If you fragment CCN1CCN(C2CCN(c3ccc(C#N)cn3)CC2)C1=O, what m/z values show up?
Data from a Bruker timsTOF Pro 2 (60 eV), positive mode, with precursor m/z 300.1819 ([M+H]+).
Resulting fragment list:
{"mz_array": [76.018,92.037,103.029,105.045,115.087,120.056,121.039,130.041,131.061,132.056,141.046,143.048,144.056,156.056,157.063,158.072,170.071],
 "intensity_array": [85,23,997,252,26,28,27,59,61,1000,21,33,76,45,47,262,38],
 "ion": ["C5H2N+","C5H4N2+","C6H3N2+","C6H5N2+","C5H11N2O+","C6H6N3+","","C7H4N3+","C8H7N2+","C7H6N3+","C9H5N2+","","C8H6N3+","C9H6N3+","","C9H8N3+","C10H8N3+"]}
CCS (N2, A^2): 171.1
